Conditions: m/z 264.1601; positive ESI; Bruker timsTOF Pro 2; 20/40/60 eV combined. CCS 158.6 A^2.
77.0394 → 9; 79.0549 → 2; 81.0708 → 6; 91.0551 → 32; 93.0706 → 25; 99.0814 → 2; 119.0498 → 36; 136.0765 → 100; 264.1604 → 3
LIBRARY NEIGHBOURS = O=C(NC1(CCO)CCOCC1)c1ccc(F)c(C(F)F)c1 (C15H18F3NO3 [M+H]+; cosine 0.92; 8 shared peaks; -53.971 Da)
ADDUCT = [M+H]+
NEUTRAL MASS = 263.1521
CANDIDATE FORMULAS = C8H21N7OS (0.0 ppm), C12H22FNO4 (-1.8 ppm), C15H21NO3 (+2.6 ppm), C13H23F2NS (+3.4 ppm), C13H18FN5 (-6.8 ppm); 8 CHNOPSFCl formulas within 10 ppm
FORMULA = C15H21NO3
FRAGMENTS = 136.0765 C8H10NO+, 119.0498 C8H7O+, 93.0706 C7H9+, 91.0551 C7H7+, 81.0708 C6H9+, 77.0394 C6H5+
SMILES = C1CC(CCO)(NC(=O)c2ccc(C)cc2)CCO1
NAME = N-[4-(2-hydroxyethyl)oxan-4-yl]-4-methylbenzamide
